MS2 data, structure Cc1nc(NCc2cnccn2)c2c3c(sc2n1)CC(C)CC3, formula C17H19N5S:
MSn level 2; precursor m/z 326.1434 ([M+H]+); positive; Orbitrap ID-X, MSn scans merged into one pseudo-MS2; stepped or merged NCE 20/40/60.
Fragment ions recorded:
mz,intensity,formula
93.0446,4,C5H5N2+
105.0446,6,
111.0552,5,
116.0494,4,
123.0136,3,
150.0245,24,C7H6N2S+
175.0325,3,C9H7N2S+
177.0481,13,C9H9N2S+
191.0511,4,C9H9N3S+
192.0715,3,C10H12N2S+
201.0480,3,C11H9N2S+
216.0591,5,C11H10N3S+
217.0794,11,C12H13N2S+
218.0747,29,C11H12N3S+
219.0951,17,C12H15N2S+
232.0905,4,C12H14N3S+
233.0983,4,C12H15N3S+
243.0700,15,
284.0968,4,C14H14N5S+
326.1431,100,C17H20N5S+
